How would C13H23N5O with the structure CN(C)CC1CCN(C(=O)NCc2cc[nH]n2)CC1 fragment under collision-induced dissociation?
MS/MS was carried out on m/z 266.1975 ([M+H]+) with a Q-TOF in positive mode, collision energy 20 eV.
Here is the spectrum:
81.046 <5> [C4H5N2+] 98.098 <100> [C6H12N+] 124.052 <10> [C5H6N3O+] 124.076 <4> [C7H10NO+] 143.155 <50> [C8H19N2+] 169.135 <48> [C9H17N2O+] 221.141 <10> [C11H17N4O+] 266.199 <12> [C13H24N5O+]
